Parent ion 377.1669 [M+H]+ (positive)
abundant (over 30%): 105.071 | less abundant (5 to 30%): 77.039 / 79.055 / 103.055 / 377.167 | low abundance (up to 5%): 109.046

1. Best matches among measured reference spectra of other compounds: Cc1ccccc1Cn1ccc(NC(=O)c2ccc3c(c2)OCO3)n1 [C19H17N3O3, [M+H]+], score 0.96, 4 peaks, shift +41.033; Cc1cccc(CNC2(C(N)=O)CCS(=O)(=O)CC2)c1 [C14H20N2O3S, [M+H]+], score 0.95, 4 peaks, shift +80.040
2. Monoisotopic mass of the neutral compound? 376.1587
3. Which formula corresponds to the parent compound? C23H21FN2O2
4. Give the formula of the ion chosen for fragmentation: C23H22FN2O2+
5. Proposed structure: Cc1ccccc1CN(Cc1ccccn1)C(=O)C1Cc2cc(F)ccc2O1
6. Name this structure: 5-fluoro-N-[(2-methylphenyl)methyl]-N-[(pyridin-2-yl)methyl]-2,3-dihydro-1-benzofuran-2-carboxamide
7. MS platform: Bruker timsTOF Pro 2
8. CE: 20/40/60 eV combined
9. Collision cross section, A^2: 186.9
